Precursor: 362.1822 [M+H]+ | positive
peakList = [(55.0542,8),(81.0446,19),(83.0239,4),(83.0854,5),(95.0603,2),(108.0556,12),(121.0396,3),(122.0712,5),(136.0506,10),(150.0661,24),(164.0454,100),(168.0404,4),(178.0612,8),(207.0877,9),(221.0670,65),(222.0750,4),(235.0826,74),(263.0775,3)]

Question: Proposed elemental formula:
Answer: C17H23N5O4
Question: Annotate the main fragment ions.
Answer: 235.0826 C10H11N4O3+, 221.0670 C9H9N4O3+, 207.0877 C9H11N4O2+, 83.0854 C6H11+, 55.0542 C4H7+
Question: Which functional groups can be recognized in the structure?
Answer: amide, pyrimidine
Question: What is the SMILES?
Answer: Cn1c(=O)c2nc(CCC(=O)NC3CCCCC3)c(=O)[nH]c2n(C)c1=O
Question: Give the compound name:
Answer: N-cyclohexyl-3-(7-hydroxy-1,3-dimethyl-2,4-dioxo-1,2,3,4-tetrahydropteridin-6-yl)propanamide
Question: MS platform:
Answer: Orbitrap ID-X
Question: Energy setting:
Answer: 60% (normalized)
